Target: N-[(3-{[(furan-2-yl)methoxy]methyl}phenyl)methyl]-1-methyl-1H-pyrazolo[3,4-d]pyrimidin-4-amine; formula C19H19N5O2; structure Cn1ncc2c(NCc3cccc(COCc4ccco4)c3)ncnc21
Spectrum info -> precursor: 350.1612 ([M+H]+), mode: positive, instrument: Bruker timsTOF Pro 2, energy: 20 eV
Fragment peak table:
abundant [above 30% of base peak]: 81.0342 [C5H5O+], 252.1249 [C14H14N5+], 350.1619 [C19H20N5O2+] | less abundant [5-30%]: 105.0706 [C8H9+], 141.0704 [C11H9+], 171.0809 [C12H11O+] | low abundance [below 5%]: 143.0861 [C11H11+], 153.0702 [C12H9+]
